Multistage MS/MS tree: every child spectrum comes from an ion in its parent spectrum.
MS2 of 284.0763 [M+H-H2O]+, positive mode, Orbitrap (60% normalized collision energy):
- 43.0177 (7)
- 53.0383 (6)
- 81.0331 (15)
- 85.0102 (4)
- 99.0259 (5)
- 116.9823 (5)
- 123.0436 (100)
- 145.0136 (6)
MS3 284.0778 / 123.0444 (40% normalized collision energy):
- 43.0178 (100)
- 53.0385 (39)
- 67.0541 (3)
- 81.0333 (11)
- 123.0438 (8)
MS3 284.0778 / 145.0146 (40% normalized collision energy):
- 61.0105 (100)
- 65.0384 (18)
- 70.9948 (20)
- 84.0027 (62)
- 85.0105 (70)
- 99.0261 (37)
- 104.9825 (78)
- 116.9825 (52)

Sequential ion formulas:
C13H18NO2S2+, minus C6H11NS2 gives C7H7O2+
C13H18NO2S2+, minus C7H9NO2 gives C6H9S2+
Q: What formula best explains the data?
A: C13H19NO3S2
Q: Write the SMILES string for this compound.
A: Cc1cc(C(=O)NCC2(O)CSCCSC2)c(C)o1
